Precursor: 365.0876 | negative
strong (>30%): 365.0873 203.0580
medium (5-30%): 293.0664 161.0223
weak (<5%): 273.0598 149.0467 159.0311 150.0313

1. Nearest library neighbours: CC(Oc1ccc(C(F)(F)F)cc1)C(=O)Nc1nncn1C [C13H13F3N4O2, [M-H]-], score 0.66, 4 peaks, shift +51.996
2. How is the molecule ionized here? [M-H]-
3. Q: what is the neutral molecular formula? C16H13F3N4O3
4. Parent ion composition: C16H12F3N4O3-
5. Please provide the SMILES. CC(Oc1ccccc1C(F)(F)F)C(=O)Nc1nnc(-c2ccoc2)[nH]1
6. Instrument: Bruker timsTOF Pro 2
7. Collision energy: 20 eV
8. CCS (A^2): 183.4
